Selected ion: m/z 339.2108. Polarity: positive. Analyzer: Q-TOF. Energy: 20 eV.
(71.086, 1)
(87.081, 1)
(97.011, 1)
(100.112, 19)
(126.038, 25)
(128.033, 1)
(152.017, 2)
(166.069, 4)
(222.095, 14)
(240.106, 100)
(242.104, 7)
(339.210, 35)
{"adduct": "[M+H]+", "candidate_formulas": "C18H30N2O2S (+2.1 ppm), C13H31ClN6S (+4.7 ppm), C20H31ClO2 (+6.7 ppm), C15H26N6O3 (-9.2 ppm); 30 CHNOPSFCl formulas within 10 ppm", "formula": "C18H30N2O2S", "fragments": "240.106 C12H18NO2S+, 222.095 C12H16NOS+, 166.069 C9H12NS+, 126.038 C6H8NS+, 100.112 C6H14N+", "name": "2-hydroxy-2,3-dimethyl-N-[2-(4-methylpiperidin-1-yl)-2-(thiophen-2-yl)ethyl]butanamide", "smiles": "C1(C)CCN(C(CNC(=O)C(C)(O)C(C)C)c2cccs2)CC1"}
